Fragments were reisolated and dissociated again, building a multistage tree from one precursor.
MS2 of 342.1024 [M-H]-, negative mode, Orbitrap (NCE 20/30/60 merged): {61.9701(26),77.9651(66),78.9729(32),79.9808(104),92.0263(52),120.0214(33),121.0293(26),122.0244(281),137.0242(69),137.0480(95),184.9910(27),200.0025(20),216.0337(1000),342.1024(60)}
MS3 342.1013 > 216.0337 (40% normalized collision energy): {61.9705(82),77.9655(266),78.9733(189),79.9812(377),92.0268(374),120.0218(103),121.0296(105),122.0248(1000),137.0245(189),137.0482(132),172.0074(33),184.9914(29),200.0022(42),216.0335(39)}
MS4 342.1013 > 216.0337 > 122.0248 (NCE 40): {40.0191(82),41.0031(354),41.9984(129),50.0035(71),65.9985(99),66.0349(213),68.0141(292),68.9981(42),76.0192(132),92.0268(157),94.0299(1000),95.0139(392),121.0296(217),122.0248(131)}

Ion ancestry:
C15H20NO6S- -(C7H10O2)-> C8H10NO4S-
Determine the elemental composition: C15H21NO6S
Can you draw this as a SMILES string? COc1ccc(OC)c(S(=O)(=O)NC2(CC(=O)O)CCCC2)c1
